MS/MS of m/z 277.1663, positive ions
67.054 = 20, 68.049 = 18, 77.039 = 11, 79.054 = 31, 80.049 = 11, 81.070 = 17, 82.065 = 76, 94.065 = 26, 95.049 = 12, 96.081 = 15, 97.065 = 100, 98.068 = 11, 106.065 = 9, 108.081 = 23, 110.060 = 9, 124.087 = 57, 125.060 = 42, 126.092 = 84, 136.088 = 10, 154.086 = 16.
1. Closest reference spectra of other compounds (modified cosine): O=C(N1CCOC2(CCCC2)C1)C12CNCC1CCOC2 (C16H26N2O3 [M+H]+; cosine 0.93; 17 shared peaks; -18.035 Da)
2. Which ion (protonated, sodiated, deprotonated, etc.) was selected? [M+H]+
3. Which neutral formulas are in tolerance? C14H20N4O2 (+1.4 ppm), C11H21FN4O3 (-2.7 ppm), C9H21ClN8 (+4.5 ppm); 8 CHNOPSFCl formulas within 10 ppm
4. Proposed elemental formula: C14H20N4O2
5. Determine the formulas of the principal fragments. 126.092 C7H12NO+, 97.065 C6H9O+, 82.065 C5H8N+
6. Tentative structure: CCc1ncc(NC(=O)C23CNCC2CCOC3)cn1
7. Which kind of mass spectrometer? Bruker timsTOF Pro 2
8. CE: 40 eV
9. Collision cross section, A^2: 174.7
